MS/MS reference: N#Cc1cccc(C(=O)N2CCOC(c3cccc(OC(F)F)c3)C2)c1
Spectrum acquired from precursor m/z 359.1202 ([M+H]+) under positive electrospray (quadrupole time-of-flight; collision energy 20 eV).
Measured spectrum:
strong (>30%): 130.029 174.056 291.112 359.121
medium (5-30%): 72.045 212.089 311.119 319.109 339.114 341.110
weak (<5%): 144.081 204.082
